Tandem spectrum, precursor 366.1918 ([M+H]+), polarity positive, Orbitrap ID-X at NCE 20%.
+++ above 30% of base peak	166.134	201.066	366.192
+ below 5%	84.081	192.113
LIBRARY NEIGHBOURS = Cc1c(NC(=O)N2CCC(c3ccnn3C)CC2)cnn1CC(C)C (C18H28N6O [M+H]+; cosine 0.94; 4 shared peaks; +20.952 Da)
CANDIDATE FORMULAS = C20H23N5O2 (-1.8 ppm), C12H25ClFN9O (-2.6 ppm), C13H28F4N3O2P (-2.7 ppm), C14H28ClF4N3O (-3.2 ppm), C17H32FNO2S2 (-3.6 ppm); 22 CHNOPSFCl formulas within 5 ppm
FORMULA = C20H23N5O2
PRECURSOR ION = C20H24N5O2+
FRAGMENTS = 201.066 C11H9N2O2+; 166.134 C9H16N3+
SMILES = Cc1[nH]ncc1C1CCN(C(=O)Nc2ccc3ccc(=O)n(C)c3c2)CC1
